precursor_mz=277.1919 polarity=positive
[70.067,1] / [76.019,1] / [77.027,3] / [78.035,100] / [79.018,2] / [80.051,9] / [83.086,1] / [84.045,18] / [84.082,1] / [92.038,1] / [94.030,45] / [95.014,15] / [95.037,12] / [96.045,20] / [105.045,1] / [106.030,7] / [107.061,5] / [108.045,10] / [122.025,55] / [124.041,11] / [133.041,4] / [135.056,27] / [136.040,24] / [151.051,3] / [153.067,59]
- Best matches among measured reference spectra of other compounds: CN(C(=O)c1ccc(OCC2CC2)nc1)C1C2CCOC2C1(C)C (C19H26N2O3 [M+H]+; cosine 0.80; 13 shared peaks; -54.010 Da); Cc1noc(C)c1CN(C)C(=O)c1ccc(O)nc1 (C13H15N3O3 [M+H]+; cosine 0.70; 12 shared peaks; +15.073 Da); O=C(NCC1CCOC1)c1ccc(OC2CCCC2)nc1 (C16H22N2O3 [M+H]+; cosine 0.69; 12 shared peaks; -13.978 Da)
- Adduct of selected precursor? [M+H]+
- Which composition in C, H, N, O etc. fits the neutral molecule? C16H24N2O2
- Peak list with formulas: 153.067 C7H9N2O2+; 136.040 C7H6NO2+; 135.056 C7H7N2O+; 122.025 C6H4NO2+; 96.045 C5H6NO+; 94.030 C5H4NO+; 84.045 C4H6NO+; 78.035 C5H4N+
- Any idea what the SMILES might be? CC(C)Oc1ccc(C(=O)N(C)C(C)C2(C)CC2)cn1
- Which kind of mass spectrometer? Bruker timsTOF Pro 2
- Collision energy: 60 eV
- Collision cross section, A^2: 173.4
